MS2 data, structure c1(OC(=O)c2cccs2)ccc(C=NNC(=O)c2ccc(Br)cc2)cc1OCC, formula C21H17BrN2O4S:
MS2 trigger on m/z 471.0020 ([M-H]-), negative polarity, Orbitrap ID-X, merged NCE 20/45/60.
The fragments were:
large [> 30 %]: 471.002	302.965	244.006	162.055	134.024	133.016	78.918
medium [5–30 %]: 332.005	198.939	197.955	94.980	41.998
